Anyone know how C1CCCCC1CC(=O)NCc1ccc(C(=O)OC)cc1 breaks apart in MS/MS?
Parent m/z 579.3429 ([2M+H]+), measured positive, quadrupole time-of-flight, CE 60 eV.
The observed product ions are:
strong (>30%): 149.0602
medium (5-30%): 97.1019 258.1459 290.1745
weak (<5%): 91.0537 121.0640 122.0710
